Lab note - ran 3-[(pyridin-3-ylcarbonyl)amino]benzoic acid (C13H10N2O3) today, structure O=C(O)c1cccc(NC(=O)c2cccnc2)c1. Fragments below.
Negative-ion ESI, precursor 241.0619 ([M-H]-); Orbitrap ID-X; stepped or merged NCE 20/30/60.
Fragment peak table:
(41.998 23.7%) <CNO->|(121.040 40.9%) <C6H5N2O->|(122.024 5.2%)|(162.019 2.5%) <C8H4NO3->|(197.071 100.0%) <C12H9N2O->|(241.061 85.7%) <C13H9N2O3->
